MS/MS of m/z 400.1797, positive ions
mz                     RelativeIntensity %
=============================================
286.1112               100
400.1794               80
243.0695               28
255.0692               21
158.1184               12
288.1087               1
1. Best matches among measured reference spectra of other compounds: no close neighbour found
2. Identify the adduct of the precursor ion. [M+H]+
3. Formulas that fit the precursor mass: C22H26ClN3O2 (+2.7 ppm), C11H24F2N9O3P (+4.1 ppm), C17H24ClF2N7 (-6.4 ppm); 90 CHNOPSFCl formulas within 10 ppm
4. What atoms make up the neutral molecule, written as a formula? C22H26ClN3O2
5. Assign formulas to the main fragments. 286.1112 C16H17ClN3+; 255.0692 C15H12ClN2+; 243.0695 C14H12ClN2+; 158.1184 C8H16NO2+
6. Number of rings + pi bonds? 11
7. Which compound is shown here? (4-{[(1-benzyl-5-chloro-1H-1,3-benzodiazol-2-yl)methyl](methyl)amino}oxan-4-yl)methanol
8. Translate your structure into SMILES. C1(CO)(N(C)Cc2nc3cc(Cl)ccc3n2Cc2ccccc2)CCOCC1
9. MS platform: Bruker timsTOF Pro 2
10. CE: 20 eV
11. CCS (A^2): 196.0
